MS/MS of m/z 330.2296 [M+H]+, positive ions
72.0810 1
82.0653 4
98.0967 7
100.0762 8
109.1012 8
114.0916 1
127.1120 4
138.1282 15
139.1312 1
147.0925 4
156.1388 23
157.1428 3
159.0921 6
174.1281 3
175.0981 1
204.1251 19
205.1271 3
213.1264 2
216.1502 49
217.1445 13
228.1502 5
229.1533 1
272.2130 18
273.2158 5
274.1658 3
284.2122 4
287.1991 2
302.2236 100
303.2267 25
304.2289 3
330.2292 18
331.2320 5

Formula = C18H27N5O
Fragments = 204.1251 C10H14N5+; 156.1388 C9H18NO+; 138.1282 C9H16N+
Smiles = Cc1cccc(C)c1-n1nnnc1CNC1CC(C)(C)OC1(C)C
Name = N-{[1-(2,6-dimethylphenyl)-1H-1,2,3,4-tetrazol-5-yl]methyl}-2,2,5,5-tetramethyloxolan-3-amine
Instrument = Bruker timsTOF Pro 2
Collision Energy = 20 eV
Ccs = 178.3
